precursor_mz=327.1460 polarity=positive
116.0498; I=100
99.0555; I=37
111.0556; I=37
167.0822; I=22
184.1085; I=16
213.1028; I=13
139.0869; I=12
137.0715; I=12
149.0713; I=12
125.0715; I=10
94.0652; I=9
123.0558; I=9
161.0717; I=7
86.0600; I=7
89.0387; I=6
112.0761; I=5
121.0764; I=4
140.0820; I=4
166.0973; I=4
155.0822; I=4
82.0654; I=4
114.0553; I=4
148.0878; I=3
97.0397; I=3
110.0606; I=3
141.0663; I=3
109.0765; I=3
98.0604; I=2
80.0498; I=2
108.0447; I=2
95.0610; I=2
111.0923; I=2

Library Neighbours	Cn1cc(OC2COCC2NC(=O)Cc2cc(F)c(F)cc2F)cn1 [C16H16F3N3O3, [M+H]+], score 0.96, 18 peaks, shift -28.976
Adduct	[M+H]+
Neutral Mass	326.1379
Formula	C17H18N4O3
Fragments	116.0498 C8H6N+, 111.0556 C5H7N2O+, 99.0555 C4H7N2O+
Name	2-(4-cyanophenyl)-N-[(3S,4S)-4-[(1-methyl-1H-pyrazol-4-yl)oxy]oxolan-3-yl]acetamide
Smiles	Cn1cc(OC2COCC2NC(=O)Cc2ccc(C#N)cc2)cn1
Instrument	Bruker timsTOF Pro 2
Collision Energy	40 eV
Ccs	171.7
